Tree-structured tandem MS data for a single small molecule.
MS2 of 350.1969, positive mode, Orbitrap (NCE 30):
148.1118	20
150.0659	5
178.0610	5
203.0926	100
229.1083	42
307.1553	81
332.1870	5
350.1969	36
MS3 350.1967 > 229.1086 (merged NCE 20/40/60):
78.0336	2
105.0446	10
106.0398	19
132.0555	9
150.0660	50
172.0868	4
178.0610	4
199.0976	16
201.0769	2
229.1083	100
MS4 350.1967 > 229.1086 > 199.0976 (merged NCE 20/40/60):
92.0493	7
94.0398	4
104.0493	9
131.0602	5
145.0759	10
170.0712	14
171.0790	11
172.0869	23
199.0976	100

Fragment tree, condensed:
C20H24N5O+ -(C8H11N)-> C12H13N4O+ -(CH2O)-> C11H11N4+
{"adduct": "[M+H]+", "formula": "C20H23N5O", "smiles": "Cc1ccc(C)c(N2CCN(C(=O)c3cc(C)n4nccc4n3)CC2)c1", "name": "1-(2,5-DIMETHYLPHENYL)-4-{7-METHYLPYRAZOLO[1,5-A]PYRIMIDINE-5-CARBONYL}PIPERAZINE"}
